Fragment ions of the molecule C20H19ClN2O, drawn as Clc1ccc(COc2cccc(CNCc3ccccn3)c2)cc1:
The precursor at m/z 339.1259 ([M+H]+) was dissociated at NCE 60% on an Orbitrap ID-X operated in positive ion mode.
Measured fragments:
125.015 100% C7H6Cl+ / 167.085 9% C13H11+ / 168.093 8% C13H12+ / 178.077 6% C14H10+ / 175.031 6% / 195.080 5% C14H11O+ / 107.060 3% C6H7N2+ / 153.069 3% C12H9+ / 181.065 3% C13H9O+ / 152.062 3% C12H8+ / 91.054 2% C7H7+ / 177.070 2% C14H9+
